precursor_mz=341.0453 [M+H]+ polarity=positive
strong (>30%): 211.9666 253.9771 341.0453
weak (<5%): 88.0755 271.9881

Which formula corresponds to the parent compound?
C15H14Cl2N2O3
Annotated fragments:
253.9771 C11H6Cl2NO2+; 211.9666 C9H4Cl2NO+
Neutral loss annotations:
C4H9NO (morpholine) to 253.9771
Structure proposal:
Cc1onc(-c2c(Cl)cccc2Cl)c1C(=O)N1CCOCC1
What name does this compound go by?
[3-(2,6-Dichloro-phenyl)-5-methyl-isoxazol-4-yl]-morpholin-4-yl-methanone
MS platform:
Orbitrap ID-X
Which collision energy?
NCE 20%
